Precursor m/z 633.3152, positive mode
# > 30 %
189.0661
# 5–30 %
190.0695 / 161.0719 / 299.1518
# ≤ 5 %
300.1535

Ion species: [2M+H]+. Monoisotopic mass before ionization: 316.1535. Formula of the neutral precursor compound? C16H20N4O3. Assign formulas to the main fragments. 299.1518 C16H19N4O2+; 189.0661 C10H9N2O2+; 161.0719 C9H9N2O+. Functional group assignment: amide, lactam, benzene ring. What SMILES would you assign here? CN(C)c1nc2cc(C(=O)NCCC3CCC(=O)N3)ccc2o1. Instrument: Bruker timsTOF Pro 2. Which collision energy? 60 eV. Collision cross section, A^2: 230.0.
